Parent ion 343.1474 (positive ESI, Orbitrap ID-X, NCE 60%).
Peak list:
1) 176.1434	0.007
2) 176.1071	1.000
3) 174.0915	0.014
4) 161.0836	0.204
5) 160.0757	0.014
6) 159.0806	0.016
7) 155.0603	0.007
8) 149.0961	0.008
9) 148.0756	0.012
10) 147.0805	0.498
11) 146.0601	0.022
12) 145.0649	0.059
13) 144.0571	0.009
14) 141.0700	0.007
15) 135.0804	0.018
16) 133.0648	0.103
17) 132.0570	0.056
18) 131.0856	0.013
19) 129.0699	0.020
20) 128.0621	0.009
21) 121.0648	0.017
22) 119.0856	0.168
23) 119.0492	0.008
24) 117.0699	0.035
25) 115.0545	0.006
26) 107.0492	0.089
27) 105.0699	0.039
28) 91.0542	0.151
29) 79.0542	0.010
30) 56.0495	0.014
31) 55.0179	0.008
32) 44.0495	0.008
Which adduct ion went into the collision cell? [M+H]+. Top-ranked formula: C19H22N2O2S. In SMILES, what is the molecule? S(C)c1cccc(NC(=O)CN2CCc3ccc(O)cc3CC2)c1.
